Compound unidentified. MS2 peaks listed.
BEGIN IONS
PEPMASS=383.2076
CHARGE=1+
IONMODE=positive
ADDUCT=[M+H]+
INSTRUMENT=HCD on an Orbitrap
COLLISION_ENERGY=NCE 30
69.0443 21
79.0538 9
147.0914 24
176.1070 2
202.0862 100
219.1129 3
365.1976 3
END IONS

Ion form [M+H]+; neutral M computed as 383.2076 - 1.0073 = 382.2003.
Formula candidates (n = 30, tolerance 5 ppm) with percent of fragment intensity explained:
C21H26N4O3 -0.4 ppm, 100%
C16H27ClN8O +1.8 ppm, 100%
C14H26N10OS -2.2 ppm, 100%
C15H27N8O2P +2.3 ppm, 100%
Coverage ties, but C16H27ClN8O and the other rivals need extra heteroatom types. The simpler C21H26N4O3 is right (-0.4 ppm; RDBE 11).
Major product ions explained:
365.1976 C21H25N4O2+, loss of water (H2O)
219.1129 C12H15N2O2+, loss of C9H12N2O
202.0862 C12H12NO2+, loss of C9H15N3O
147.0914 C9H11N2+, loss of C12H16N2O3
79.0538 C6H7+, loss of C15H20N4O3
69.0443 C3H5N2+, loss of C18H22N2O3
Which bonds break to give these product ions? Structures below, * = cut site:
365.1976 *C1CC(Cn2cccn2)CC1NC(=O)c1cccc2c1ccn2CCOC
219.1129 *NC(=O)c1cccc2c1ccn2CCOC
202.0862 *C(=O)c1cccc2c1ccn2CCOC
147.0914 *C1CC(Cn2cccn2)CC1*
Verdict: c1(C(=O)NC2CC(Cn3cccn3)CC2O)cccc2c1ccn2CCOC (formula C21H26N4O3).
